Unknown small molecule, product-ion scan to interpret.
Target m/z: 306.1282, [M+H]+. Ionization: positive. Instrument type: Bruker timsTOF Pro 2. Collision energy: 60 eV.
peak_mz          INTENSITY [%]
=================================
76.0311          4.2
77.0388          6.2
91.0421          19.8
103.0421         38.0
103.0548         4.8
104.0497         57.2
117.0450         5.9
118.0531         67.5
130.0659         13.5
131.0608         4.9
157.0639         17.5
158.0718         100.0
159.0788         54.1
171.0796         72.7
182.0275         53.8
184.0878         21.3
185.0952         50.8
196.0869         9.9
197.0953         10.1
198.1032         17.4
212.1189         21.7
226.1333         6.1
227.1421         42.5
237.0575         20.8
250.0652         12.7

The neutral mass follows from [M+H]+ as 306.1282 - 1.0073 = 305.1209 Da.
Searched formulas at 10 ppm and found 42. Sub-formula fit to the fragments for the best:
C13H13F2N7 +2.9 ppm, 81%
C15H19N3O2S +3.7 ppm, 89%
C8H16FN9OS +8.7 ppm, 69%
C12H15N7O3 -8.9 ppm, 68%
Under C15H19N3O2S, m/z 227.1421 reads as C14H17N3+; under C13H13F2N7 it has no valid formula.
C15H19N3O2S is favoured by the fragmentation data (+3.7 ppm; RDBE 8).
Assigned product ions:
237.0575 C10H11N3O2S+, loss of C5H9
227.1421 C14H17N3+, loss of CH3O2S
212.1189 C13H14N3+, loss of C2H6O2S
198.1032 C12H12N3+, loss of C3H8O2S
184.0878 C11H10N3+, loss of C4H10O2S
158.0718 C9H8N3+, loss of C6H12O2S
118.0531 C7H6N2+, loss of C8H14NO2S
Observed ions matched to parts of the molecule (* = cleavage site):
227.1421 *c1cccc(-c2nnc3n2CC(C)(C)CC3)c1
The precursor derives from 3-(3-methanesulfonylphenyl)-6,6-dimethyl-5H,6H,7H,8H-[1,2,4]triazolo[4,3-a]pyridine (C15H19N3O2S), SMILES CC1(C)CCc2nnc(-c3cccc(S(C)(=O)=O)c3)n2C1.
